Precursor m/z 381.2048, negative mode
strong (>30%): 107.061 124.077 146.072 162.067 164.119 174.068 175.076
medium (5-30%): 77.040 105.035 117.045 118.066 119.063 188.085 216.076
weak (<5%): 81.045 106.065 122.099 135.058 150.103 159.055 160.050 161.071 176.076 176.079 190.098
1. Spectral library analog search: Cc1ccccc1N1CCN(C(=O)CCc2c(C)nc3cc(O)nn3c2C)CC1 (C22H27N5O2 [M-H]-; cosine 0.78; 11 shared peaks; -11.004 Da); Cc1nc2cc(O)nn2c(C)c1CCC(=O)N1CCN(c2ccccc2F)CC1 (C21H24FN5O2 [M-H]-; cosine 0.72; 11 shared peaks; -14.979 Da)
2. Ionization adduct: [M-H]-
3. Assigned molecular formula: C20H26N6O2
4. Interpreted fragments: 174.068 C9H8N3O-; 164.119 C9H14N3-; 162.067 C8H8N3O-; 146.072 C8H8N3-; 107.061 C6H7N2-
5. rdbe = 11
6. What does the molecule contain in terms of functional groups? amide, piperidine, pyrazole, pyrimidine
7. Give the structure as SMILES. c1(C)nc2cc(O)nn2c(C)c1CCC(=O)N1CCCC(c2cnn(C)c2)C1
8. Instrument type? Bruker timsTOF Pro 2
9. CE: 60 eV
10. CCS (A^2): 187.8
